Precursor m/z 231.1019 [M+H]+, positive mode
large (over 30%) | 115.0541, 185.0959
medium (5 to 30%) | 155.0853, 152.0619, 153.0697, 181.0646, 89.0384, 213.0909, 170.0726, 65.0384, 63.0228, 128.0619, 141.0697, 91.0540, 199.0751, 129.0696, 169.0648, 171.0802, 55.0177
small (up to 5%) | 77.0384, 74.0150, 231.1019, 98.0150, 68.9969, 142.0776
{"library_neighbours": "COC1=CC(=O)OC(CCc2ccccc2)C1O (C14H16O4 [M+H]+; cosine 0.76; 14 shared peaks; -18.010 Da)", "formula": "C14H14O3", "neutral_losses": "CH2O2 (formic acid (or H2O + CO)) to 185.0959", "np_class": "Shikimates and Phenylpropanoids > Styrylpyrones", "name": "Kawain", "smiles": "COC1=CC(=O)OC(C=Cc2ccccc2)C1", "instrument": "Orbitrap ID-X, MSn scans merged into one pseudo-MS2", "collision_energy": "stepped or merged NCE 15/20/40/60"}
